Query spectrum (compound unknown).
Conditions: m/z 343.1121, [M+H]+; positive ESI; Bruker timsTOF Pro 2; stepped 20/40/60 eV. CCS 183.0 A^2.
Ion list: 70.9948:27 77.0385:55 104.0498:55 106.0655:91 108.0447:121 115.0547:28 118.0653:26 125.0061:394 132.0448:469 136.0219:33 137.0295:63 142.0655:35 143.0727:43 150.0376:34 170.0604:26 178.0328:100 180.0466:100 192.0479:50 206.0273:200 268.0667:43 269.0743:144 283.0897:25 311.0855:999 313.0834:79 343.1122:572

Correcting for [M+H]+, the parent compound comes out at 343.1121 - 1.0073 = 342.1048 Da.
At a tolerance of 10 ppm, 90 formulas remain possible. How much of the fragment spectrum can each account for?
C11H18N8OS2 +0.9 ppm, 84%
C9H20FN6O3PS +2.6 ppm, 73%
C18H18N2O3S +3.0 ppm, 92%
C10H14N8O6 +3.5 ppm, 76%
Note: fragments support C18H18N2O3S best. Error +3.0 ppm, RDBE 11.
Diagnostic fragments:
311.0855 C17H15N2O2S+, loss of methanol (CH4O)
269.0743 C15H13N2OS+, loss of C3H6O2
206.0273 C10H8NO2S+, loss of C8H11NO
180.0466 C9H10NOS+, loss of C9H9NO2
178.0328 C9H8NOS+, loss of C9H11NO2
132.0448 C8H6NO+, loss of C10H13NO2S
106.0655 C7H8N+, loss of C11H11NO3S
Fragment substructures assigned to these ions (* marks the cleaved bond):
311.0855 *Cc1ccccc1NC(=O)c1sc(-c2ccc(C)o2)nc1C
206.0273 *C(=O)c1sc(-c2ccc(C)o2)nc1C
180.0466 *c1sc(-c2ccc(C)o2)nc1C
178.0328 *c1sc(-c2ccc(C)o2)nc1C
On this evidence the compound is N-[2-(methoxymethyl)phenyl]-4-methyl-2-(5-methylfuran-2-yl)-1,3-thiazole-5-carboxamide (C18H18N2O3S), SMILES COCc1ccccc1NC(=O)c1sc(-c2ccc(C)o2)nc1C.
